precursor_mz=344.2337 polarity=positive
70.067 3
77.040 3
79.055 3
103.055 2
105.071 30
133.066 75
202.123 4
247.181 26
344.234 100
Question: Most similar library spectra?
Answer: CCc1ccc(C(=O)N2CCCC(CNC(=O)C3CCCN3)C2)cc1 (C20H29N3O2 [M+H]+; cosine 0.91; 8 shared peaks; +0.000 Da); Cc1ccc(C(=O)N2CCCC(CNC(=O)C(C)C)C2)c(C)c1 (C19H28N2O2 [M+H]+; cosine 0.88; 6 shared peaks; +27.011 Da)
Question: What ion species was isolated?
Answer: [M+H]+
Question: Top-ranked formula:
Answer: C20H29N3O2
Question: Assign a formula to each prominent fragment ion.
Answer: 247.181 C15H23N2O+, 202.123 C13H16NO+, 133.066 C9H9O+, 105.071 C8H9+, 77.040 C6H5+
Question: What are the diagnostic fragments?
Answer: 77.040 = phenyl, 70.067 = pyrrolinium (proline/pyrrolidine immonium)
Question: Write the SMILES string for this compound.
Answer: Cc1cccc(C(=O)N2CCCC(CNC(=O)C3CCCN3)C2)c1C
Question: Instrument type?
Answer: Bruker timsTOF Pro 2
Question: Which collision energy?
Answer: stepped 20/40/60 eV
Question: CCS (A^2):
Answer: 183.2
